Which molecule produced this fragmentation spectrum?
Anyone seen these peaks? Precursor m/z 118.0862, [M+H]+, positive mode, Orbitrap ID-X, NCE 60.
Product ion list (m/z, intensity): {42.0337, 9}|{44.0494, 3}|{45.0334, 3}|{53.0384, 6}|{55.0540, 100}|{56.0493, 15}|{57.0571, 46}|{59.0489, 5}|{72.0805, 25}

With [M+H]+ as the ion type, we get M = 118.0862 - 1.0073 = 117.0789.
If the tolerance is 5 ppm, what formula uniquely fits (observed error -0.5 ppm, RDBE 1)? C5H11NO2
Fragment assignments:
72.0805 C4H10N+, loss of formic acid (or H2O + CO) (CH2O2); valine immonium
59.0489 C3H7O+, loss of C2H5NO
57.0571 C3H7N+, loss of C2H5O2
56.0493 C3H6N+, loss of C2H6O2
55.0540 C4H7+, loss of CH5NO2
53.0384 C4H5+, loss of CH7NO2
42.0337 C2H4N+, loss of C3H8O2
These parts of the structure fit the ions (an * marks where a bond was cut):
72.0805 *C(N)C(C)C
55.0540 *C(*)C(C)C
53.0384 *C(*)C(C)C
State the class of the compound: Carboxylic acids and derivatives / Amino acids, peptides, and analogues
What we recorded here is L-valine, with formula C5H11NO2 and SMILES C(C)(C)C(N)C(=O)O.
